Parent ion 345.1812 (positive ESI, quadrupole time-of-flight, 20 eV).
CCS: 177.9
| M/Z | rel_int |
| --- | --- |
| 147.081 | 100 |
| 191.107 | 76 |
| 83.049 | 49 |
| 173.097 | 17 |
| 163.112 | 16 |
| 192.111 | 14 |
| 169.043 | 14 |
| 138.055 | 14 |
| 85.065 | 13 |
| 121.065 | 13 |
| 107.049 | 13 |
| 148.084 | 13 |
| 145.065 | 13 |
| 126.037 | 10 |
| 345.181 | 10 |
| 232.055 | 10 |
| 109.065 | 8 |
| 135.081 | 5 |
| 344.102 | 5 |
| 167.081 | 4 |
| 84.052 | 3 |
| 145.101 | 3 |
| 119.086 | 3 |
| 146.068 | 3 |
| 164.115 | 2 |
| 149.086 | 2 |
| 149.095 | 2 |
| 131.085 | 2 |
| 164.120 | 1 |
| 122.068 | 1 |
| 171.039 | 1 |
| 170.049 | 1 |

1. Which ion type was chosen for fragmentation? [M+H]+
2. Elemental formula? C19H24N2O4
3. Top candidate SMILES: C1CCOC1COc1ccc(CNC(=O)c2c(CC)noc2C)cc1
